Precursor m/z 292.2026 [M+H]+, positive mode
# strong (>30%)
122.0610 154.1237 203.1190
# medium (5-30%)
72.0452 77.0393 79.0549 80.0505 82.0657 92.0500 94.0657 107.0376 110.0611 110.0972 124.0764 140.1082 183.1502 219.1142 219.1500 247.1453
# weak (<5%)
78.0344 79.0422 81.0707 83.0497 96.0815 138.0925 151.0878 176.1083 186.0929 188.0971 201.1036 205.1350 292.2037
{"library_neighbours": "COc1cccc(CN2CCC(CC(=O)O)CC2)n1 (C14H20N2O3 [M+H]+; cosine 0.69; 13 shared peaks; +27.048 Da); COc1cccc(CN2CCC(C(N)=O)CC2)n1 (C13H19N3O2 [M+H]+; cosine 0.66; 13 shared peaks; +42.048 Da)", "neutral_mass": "291.1947", "formula": "C16H25N3O2", "fragments": "203.1190 C12H15N2O+; 154.1237 C9H16NO+; 140.1082 C8H14NO+; 122.0610 C7H8NO+; 72.0452 C3H6NO+", "groups": "amide; methoxy; tertiary amine; pyridine; piperidine", "smiles": "COc1cccc(CN2CCC(CC(=O)N(C)C)CC2)n1", "instrument": "Bruker timsTOF Pro 2", "collision_energy": "40 eV", "ccs": "168.6"}
